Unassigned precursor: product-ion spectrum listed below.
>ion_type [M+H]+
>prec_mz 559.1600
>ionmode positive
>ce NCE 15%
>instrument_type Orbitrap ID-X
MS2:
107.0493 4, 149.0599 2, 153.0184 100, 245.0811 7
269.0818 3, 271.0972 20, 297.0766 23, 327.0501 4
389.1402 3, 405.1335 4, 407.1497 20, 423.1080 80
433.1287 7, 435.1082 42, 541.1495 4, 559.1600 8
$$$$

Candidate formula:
C31H26O10
Q: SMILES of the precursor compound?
COc1ccc(C2Oc3cc(O)cc(O)c3C(=O)C2c2c(O)cc3c(c2O)CC(O)C(c2ccc(O)cc2)O3)cc1
